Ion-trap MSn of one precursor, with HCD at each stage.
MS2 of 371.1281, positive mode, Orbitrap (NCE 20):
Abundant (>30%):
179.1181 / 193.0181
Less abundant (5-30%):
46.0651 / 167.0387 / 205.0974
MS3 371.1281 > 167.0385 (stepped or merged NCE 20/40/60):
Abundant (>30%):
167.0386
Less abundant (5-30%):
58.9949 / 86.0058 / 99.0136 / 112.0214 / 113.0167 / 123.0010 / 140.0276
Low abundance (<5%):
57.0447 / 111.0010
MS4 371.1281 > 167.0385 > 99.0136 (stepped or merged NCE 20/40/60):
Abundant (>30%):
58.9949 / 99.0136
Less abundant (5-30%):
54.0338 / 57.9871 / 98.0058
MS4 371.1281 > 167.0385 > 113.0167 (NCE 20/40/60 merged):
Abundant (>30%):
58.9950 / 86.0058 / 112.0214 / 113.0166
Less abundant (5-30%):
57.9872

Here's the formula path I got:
C17H19N6O2S+ -(C11H12N2O2)-> C6H7N4S+ -(C2H2N2)-> C4H5N2S+
Which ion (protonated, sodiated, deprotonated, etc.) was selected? [M+H]+. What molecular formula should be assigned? C17H18N6O2S. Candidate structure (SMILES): CN(C)C(=O)Cc1ccccc1NC(=O)Nc1cn[nH]c1-c1nccs1.
